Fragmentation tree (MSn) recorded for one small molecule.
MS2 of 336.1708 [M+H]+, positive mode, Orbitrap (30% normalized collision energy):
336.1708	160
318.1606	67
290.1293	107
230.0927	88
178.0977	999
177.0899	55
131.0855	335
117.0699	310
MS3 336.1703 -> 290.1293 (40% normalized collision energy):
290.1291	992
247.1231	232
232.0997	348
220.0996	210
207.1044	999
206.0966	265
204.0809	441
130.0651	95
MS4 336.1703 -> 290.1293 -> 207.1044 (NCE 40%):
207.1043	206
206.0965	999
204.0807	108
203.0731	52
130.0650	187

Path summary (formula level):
C20H22N3O2+ -(C2H6O)-> C18H16N3O+ -(C3H3N2O)-> C15H13N+
formula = C20H21N3O2
smiles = O=C1NCCN1c1cccc(NC(=O)C2(c3ccccc3)CCC2)c1
